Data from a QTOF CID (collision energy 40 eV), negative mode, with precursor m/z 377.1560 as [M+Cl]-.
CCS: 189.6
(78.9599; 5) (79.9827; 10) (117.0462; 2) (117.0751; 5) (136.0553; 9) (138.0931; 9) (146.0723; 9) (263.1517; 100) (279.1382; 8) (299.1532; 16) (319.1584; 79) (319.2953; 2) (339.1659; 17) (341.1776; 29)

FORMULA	C16H24F2N4O2
FRAGMENTS	341.1776 C16H23F2N4O2-, 263.1517 C13H19N4O2-, 146.0723 C8H8N3-
SMILES	COC1CCC(NC(=O)c2cnn3c2NC(C)CC3C(F)F)CC1
